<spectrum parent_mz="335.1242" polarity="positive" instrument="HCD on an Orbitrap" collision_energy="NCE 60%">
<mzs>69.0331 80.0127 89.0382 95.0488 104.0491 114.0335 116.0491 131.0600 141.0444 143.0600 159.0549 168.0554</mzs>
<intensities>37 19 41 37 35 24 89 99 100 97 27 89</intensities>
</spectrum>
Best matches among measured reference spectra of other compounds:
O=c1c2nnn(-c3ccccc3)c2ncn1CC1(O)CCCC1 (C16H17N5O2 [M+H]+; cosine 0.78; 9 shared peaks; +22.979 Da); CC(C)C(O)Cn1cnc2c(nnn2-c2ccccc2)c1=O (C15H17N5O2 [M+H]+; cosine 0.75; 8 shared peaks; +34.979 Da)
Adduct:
[M+H]+
Formula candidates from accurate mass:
C13H19FN2O7 (-2.1 ppm), C17H14N6O2 (-2.7 ppm), C12H25F2O4PS (-3.0 ppm), C25H15F (+3.4 ppm), C14H23FN2O2S2 (-4.7 ppm); 39 CHNOPSFCl formulas within 5 ppm
What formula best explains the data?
C17H14N6O2
Assigned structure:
O=c1c2nnn(-c3ccccc3)c2ncn1Cc1cnoc1C1CC1
